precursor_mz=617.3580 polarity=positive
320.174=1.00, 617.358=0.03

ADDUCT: [2M+Na]+
NEUTRAL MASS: 297.1841
FORMULA: C18H23N3O
INSTRUMENT: Bruker timsTOF Pro 2
COLLISION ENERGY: stepped 20/40/60 eV
CCS: 251.1
